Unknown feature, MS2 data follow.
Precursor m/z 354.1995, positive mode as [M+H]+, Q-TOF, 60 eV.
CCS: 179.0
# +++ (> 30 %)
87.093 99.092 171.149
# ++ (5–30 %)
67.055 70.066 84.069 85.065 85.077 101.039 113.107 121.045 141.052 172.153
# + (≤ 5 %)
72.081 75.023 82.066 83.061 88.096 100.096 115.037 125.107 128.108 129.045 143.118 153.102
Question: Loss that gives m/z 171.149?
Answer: C9H7F2NO
Question: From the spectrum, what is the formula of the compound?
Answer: C18H25F2N3O2
Question: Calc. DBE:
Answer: 7
Question: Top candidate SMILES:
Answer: O=C(NCCc1c(F)cccc1F)N1CCN(C2CCOCC2)CC1
